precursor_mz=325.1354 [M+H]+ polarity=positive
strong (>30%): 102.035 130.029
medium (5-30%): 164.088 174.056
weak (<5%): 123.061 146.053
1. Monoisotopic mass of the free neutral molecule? 324.1274
2. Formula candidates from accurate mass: C19H17FN2O2 (+2.2 ppm), C14H18ClFN6 (+4.9 ppm), C8H19F3N4O6 (+7.6 ppm), C17H25O2PS (-9.8 ppm); 50 CHNOPSFCl formulas within 10 ppm
3. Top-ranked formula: C19H17FN2O2
4. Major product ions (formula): 174.056 C10H8NO2+, 164.088 C10H11FN+, 130.029 C8H4NO+
5. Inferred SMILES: Cc1cc(C2CN(C(=O)c3cccc(C#N)c3)CCO2)ccc1F
6. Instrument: Bruker timsTOF Pro 2
7. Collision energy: 40 eV
8. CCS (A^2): 183.1
